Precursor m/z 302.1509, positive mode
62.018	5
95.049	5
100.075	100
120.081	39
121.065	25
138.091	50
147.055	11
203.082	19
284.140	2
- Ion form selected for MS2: [M+H]+
- Candidate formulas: C8H21ClFN7O2 (+2.3 ppm), C16H19N3O3 (+3.3 ppm), C14H21F2N3S (+4.0 ppm); 13 CHNOPSFCl formulas within 5 ppm
- What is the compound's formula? C16H19N3O3
- Does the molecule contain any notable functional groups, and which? ketone, alcohol, secondary amine, benzene ring, piperidine, pyrimidine
- Molecular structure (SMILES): O=C(CC1NCCCC1O)Cn1cnc2ccccc2c1=O
- What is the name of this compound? Febrifugine
- Genus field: Hydrangea
- MS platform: Orbitrap ID-X
- Which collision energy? NCE 30%
